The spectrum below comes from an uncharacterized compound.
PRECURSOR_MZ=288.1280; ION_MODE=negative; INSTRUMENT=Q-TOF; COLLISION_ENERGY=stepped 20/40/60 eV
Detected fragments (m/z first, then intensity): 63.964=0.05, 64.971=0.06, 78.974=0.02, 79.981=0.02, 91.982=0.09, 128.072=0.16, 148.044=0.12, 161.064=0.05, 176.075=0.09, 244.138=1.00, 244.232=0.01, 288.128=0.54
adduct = [M-H]-
neutral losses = CO2 (carbon dioxide) to 244.138
formula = C13H23NO4S
smiles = CC1CN(S(=O)(=O)CC2CCCCC2)CC1C(=O)O
